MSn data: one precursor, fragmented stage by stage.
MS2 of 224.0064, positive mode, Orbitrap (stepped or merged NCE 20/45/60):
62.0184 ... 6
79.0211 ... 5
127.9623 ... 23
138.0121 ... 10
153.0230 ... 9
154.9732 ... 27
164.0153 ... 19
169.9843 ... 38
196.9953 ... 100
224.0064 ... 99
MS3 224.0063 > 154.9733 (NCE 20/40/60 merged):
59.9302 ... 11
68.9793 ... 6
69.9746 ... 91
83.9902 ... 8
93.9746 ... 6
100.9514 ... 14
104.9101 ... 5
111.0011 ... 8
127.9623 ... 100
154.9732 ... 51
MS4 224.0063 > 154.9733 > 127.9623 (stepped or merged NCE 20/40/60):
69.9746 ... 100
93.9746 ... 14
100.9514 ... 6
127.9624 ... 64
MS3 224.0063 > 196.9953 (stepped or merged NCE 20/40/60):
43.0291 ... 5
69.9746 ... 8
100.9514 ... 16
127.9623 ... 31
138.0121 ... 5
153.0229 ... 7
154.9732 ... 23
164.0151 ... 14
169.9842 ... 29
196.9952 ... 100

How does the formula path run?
C7H6N5S2+ -(C2H3N3)-> C5H3N2S2+ -(CHN)-> C4H2NS2+
C7H6N5S2+ -(CHN)-> C6H5N4S2+
Adduct	[M+H]+
Formula	C7H5N5S2
Smiles	N#CSc1cc(SC#N)c(N)nc1N
